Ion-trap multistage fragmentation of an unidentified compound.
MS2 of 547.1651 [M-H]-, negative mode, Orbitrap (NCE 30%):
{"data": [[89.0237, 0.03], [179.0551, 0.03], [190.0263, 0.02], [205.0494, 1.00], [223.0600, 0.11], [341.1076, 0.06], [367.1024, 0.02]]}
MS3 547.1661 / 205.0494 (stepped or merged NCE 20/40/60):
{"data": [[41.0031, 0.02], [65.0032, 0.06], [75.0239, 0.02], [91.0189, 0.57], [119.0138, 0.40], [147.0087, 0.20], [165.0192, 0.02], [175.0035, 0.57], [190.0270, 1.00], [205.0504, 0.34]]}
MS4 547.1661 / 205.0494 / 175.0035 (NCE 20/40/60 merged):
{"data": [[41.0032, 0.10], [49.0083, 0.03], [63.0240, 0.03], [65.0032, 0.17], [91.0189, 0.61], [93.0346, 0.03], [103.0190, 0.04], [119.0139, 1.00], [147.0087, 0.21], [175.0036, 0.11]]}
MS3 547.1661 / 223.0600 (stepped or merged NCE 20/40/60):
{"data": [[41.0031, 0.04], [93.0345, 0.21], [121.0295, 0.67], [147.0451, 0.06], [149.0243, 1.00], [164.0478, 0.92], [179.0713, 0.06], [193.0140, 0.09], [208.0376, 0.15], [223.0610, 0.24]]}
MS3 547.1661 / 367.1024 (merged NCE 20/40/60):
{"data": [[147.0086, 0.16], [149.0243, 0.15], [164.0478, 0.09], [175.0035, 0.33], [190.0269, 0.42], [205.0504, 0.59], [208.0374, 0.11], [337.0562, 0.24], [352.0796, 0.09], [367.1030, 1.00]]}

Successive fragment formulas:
C23H31O15-, minus C12H22O11 gives C11H9O4-, minus C2H6 gives C9H3O4-
C23H31O15-, minus C12H20O10 gives C11H11O5-
C23H31O15-, minus C6H12O6 gives C17H19O9-
Formula	C23H32O15
Smiles	COc1cc(C=CC(=O)OC2C(O)C(CO)OC2(CO)OC2OC(CO)C(O)C(O)C2O)cc(OC)c1O
Name	Sibiricose A6
